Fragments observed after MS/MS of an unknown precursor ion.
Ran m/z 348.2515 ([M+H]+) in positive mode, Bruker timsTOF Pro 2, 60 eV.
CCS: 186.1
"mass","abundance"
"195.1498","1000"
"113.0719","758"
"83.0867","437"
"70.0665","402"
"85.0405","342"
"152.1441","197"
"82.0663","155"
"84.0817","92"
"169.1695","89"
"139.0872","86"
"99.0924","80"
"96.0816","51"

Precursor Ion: C17H30N7O+
Diagnostic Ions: 70.0665 = pyrrolinium (proline/pyrrolidine immonium)
Formula: C17H29N7O
Rdbe: 7
Groups: tertiary amine; urea; pyrrolidine
Smiles: CC(NC(=O)NC1CCN(CC2CCCC2)C1)c1nnnn1C1CC1
